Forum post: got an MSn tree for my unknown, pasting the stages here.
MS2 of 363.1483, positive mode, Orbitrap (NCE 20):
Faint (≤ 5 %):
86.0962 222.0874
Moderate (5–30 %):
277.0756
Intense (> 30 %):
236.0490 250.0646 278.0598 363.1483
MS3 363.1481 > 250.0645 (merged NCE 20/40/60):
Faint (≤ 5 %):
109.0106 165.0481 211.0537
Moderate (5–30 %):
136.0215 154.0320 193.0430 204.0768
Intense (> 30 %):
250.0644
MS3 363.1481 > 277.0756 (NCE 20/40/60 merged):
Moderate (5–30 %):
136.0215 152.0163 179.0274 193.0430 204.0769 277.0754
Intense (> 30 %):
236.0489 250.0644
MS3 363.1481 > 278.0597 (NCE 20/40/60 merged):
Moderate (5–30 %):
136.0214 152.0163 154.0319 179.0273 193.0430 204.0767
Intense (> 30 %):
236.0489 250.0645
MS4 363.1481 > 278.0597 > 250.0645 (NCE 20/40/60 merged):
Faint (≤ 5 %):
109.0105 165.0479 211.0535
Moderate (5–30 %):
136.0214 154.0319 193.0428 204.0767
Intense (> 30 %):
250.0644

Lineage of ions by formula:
C17H23N4O3S+ -(C6H11NO)-> C11H12N3O2S+
C17H23N4O3S+ -(C5H10O)-> C12H13N4O2S+
C17H23N4O3S+ -(C5H11N)-> C12H12N3O3S+ -(CO)-> C11H12N3O2S+
Ionization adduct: [M+H]+. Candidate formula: C17H22N4O3S. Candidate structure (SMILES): Cc1cnc2c(c1SCC(=O)NC1CCCC1)c(=O)n(C)c(=O)n2C.
